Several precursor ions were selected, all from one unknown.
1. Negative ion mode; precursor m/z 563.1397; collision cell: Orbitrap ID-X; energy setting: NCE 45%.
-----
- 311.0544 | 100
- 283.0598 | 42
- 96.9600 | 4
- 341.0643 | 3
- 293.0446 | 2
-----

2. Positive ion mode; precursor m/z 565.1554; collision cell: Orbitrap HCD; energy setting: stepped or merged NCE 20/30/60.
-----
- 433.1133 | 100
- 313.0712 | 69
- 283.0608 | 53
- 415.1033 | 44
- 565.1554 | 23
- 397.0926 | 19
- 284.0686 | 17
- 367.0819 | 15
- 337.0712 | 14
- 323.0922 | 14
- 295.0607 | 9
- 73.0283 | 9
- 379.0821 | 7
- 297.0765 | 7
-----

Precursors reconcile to 564.1470 from 563.1397 as [M-H]-; 564.1481 from 565.1554 as [M+H]+.
{"formula": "C26H28O14", "fragments": "from the [M-H]- precursor, 341.0643 C18H13O7-, 311.0544 C17H11O6-, 283.0598 C16H11O5-", "class": "Isoflavonoid C-glycosides", "smiles": "OC1C(O)COC(OC2C(O)C(CO)OC(c3c(O)cc(O)c4c(=O)c(-c5ccc(O)cc5)coc34)C2O)C1O"}
